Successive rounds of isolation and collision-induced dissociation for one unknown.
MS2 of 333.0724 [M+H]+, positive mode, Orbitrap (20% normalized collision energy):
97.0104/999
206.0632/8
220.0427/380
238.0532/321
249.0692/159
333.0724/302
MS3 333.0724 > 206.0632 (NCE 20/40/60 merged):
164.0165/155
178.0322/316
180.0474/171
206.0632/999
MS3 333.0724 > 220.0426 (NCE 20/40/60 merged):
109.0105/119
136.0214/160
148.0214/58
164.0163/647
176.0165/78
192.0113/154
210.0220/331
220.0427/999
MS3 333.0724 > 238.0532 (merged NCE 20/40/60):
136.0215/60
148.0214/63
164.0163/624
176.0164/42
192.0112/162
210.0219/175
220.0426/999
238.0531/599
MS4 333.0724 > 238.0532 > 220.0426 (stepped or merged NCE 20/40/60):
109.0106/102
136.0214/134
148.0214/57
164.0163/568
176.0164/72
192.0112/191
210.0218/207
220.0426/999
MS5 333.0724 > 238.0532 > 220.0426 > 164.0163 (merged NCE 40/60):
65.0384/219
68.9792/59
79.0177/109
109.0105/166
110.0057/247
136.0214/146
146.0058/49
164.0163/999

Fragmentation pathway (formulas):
C16H17N2O2S2+ -(C5H7NS)-> C11H10NO2S+
1. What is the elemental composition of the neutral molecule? C16H16N2O2S2
2. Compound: 5-ETHYL-2-METHYL-4-OXO-N-[(THIOPHEN-2-YL)METHYL]-4H,5H-THIENO[3,2-C]PYRIDINE-3-CARBOXAMIDE
3. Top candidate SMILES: CCn1ccc2sc(C)c(C(=O)NCc3cccs3)c2c1=O
